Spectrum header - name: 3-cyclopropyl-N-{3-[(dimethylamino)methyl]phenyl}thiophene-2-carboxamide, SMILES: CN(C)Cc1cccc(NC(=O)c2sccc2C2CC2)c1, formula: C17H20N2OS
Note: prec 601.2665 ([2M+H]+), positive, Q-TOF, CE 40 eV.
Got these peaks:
major, > 30 % at m/z 301.1371.
moderate, 5–30 % at m/z 222.0932 256.0796.
minor, ≤ 5 % at m/z 132.0456 214.0323 222.0887.
